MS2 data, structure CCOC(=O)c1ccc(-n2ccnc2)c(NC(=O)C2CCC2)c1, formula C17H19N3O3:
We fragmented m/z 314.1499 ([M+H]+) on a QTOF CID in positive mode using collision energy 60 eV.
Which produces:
ABUNDANT | 169.0763 [C11H9N2+] 202.0612 [C10H8N3O2+] 204.0770 [C10H10N3O2+] 240.0770 [C13H10N3O2+]
LESS ABUNDANT | 116.0499 [C8H6N+] 131.0611 133.0766 158.0721 [C9H8N3+] 167.0609 [C11H7N2+] 168.0675 175.0506 190.0500 [C10H8NO3+] 194.0715 [C12H8N3+] 196.0870 [C12H10N3+] 213.0662 [C12H9N2O2+]
Collision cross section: 180.2
